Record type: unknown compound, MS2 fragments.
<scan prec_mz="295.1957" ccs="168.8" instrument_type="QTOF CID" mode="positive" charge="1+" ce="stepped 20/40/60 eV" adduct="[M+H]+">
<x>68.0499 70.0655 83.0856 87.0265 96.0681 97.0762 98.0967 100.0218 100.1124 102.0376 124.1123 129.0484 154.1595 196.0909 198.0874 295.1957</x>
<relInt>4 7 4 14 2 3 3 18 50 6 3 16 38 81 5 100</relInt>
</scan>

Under [M+H]+, neutral M equals 295.1957 - 1.0073 = 294.1884 Da.
The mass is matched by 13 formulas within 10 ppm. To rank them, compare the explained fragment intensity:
C15H26N4S +2.1 ppm, 97%
C13H28FN2O2P +4.0 ppm, 76%
C14H28ClFN2O +3.4 ppm, 72%
C12H27FN4OS -1.8 ppm, 65%
C12H30N4S2 -9.4 ppm, 48%
The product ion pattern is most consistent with C15H26N4S (mass error +2.1 ppm, RDBE 5).
The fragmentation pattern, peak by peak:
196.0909 C9H14N3S+, loss of C6H13N
154.1595 C10H20N+, loss of C5H7N3S
100.1124 C6H14N+, loss of C9H13N3S
70.0655 C4H8N+, loss of C11H19N3S
68.0499 C4H6N+, loss of C11H21N3S
Proposed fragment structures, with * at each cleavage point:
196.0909 *C(C)(C)CNc1nc(C2CC2)ns1
154.1595 *CC(C)(C)N1CCCC(C)C1
100.1124 *N1CCCC(C)C1
70.0655 *NCC(*)(C)C
The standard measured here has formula C15H26N4S and structure CC1CCCN(C(C)(C)CNc2nc(C3CC3)ns2)C1.
